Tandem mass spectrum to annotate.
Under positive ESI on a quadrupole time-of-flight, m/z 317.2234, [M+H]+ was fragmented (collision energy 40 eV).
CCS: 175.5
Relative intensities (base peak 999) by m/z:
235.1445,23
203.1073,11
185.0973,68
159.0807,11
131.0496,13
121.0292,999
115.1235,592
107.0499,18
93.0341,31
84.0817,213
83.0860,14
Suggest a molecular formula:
C19H28N2O2
Give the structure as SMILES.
CNCC1CCN(C(=O)c2ccccc2OC2CCCCC2)C1
